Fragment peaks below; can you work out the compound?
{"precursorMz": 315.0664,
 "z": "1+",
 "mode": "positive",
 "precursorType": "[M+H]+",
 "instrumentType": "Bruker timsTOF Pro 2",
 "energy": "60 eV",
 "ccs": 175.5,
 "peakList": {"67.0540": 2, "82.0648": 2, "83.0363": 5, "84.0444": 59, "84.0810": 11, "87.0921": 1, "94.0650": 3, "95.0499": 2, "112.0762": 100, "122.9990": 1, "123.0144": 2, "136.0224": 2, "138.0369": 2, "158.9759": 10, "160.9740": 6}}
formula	C14H16Cl2N2O2
smiles	CCN1CC(NC(=O)Cc2ccc(Cl)c(Cl)c2)CC1=O
